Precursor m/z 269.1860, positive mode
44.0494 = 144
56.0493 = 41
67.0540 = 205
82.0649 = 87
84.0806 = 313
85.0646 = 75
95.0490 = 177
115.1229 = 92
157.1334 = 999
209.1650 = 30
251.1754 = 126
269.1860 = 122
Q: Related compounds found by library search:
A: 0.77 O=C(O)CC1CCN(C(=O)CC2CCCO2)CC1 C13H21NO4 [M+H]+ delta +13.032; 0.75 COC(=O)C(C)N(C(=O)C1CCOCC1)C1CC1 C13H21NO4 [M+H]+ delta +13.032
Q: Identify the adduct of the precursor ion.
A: [M+H]+
Q: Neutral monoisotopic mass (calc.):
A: 268.1787
Q: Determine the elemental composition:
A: C14H24N2O3
Q: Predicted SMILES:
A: CC(=O)N1CCC(CN(C)C(=O)C2(O)CCCC2)C1
Q: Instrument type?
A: Orbitrap ID-X
Q: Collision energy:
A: merged NCE 20/30/60
